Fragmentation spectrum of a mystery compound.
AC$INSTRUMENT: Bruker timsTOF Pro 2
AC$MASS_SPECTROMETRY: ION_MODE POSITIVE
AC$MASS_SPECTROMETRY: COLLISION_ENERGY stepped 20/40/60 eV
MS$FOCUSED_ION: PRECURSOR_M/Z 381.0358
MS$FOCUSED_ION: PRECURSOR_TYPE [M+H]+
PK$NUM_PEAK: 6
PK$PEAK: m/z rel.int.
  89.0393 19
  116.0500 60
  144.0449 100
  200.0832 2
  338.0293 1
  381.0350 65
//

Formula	C18H13BrN4O
Groups	amide, nitrile, benzene ring, pyrazole, aryl bromide
Smiles	Cc1cc(C#N)ccc1C(=O)Nc1cnn(-c2ccccc2Br)c1
